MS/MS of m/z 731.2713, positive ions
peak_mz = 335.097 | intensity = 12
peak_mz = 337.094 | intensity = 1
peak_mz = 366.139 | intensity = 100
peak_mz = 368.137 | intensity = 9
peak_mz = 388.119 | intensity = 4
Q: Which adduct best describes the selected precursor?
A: [2M+H]+
Q: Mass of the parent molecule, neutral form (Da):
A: 365.1322
Q: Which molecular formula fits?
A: C16H20FN5O2S
Q: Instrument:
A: Bruker timsTOF Pro 2
Q: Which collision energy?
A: 20 eV
Q: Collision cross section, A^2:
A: 254.7
